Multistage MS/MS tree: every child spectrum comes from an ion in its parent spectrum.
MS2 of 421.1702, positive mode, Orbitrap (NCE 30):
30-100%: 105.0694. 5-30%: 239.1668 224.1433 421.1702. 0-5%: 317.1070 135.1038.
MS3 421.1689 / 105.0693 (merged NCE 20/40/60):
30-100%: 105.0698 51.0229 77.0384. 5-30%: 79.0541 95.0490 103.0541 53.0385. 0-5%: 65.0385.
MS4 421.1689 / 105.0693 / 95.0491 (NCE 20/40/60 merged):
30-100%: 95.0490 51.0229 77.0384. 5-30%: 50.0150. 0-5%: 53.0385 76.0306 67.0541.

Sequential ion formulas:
C23H25N4O2S+, minus C15H16N4O2S gives C8H9+
- Which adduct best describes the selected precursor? [M+H]+
- Predicted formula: C23H24N4O2S
- Propose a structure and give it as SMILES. Cc1ccccc1CN(c1ccc(C(C)C)cc1)S(=O)(=O)c1cccn2cnnc12
